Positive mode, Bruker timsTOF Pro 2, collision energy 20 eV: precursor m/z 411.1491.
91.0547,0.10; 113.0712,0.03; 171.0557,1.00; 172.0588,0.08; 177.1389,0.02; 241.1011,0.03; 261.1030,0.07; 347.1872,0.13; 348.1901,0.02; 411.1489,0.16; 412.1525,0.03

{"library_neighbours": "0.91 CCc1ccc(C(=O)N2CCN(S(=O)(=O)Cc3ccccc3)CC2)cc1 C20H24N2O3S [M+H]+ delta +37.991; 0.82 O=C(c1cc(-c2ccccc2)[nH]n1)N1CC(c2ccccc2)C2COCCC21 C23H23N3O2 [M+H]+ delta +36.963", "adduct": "[M+H]+", "formula": "C21H22N4O3S", "diagnostic_ions": "91.0547 = benzyl/tropylium", "smiles": "O=C(c1c[nH]nc1-c1ccccc1)N1CCN(S(=O)(=O)Cc2ccccc2)CC1", "name": "1-(3-phenyl-1H-pyrazole-4-carbonyl)-4-phenylmethanesulfonylpiperazine"}
